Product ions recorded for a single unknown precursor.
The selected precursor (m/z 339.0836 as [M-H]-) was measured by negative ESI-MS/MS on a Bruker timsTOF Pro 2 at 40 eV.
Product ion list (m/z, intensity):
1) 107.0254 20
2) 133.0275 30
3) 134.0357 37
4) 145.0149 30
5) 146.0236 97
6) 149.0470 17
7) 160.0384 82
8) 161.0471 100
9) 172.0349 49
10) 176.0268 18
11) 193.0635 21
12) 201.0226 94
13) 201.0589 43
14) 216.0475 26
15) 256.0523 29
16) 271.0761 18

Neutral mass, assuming [M-H]-: 339.0836 + 1.0073 = 340.0909 Da.
We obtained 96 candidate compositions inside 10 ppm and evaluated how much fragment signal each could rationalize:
C10H12F4N6O3 +0.5 ppm, 97%
C15H15ClF2N4O +1.9 ppm, 100%
C14H15F2N4O2P +2.4 ppm, 100%
C13H14F2N6OS -2.7 ppm, 100%
C13H11F3N6O2 +3.9 ppm, 100%
No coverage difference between C15H15ClF2N4O and C13H11F3N6O2 was observed; formula = C15H15ClF2N4O (+1.9 ppm, RDBE 9).
Observed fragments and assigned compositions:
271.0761 C14H12ClN4-, loss of CH2F2O
201.0589 C7H7F2N4O-, loss of C8H7Cl
161.0471 C7H5N4O-, loss of C8H9ClF2
160.0384 C7H4N4O-, loss of C8H10ClF2
146.0236 C6H2N4O-, loss of C9H12ClF2
134.0357 C6H4N3O-, loss of C9H10ClF2N
107.0254 C5H3N2O-, loss of C10H11ClF2N2
Identified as 3-(4-chlorophenyl)-N-[5-(difluoromethyl)-1-methyl-1H-pyrazol-4-yl]azetidine-1-carboxamide (C15H15ClF2N4O); SMILES: Cn1ncc(NC(=O)N2CC(c3ccc(Cl)cc3)C2)c1C(F)F
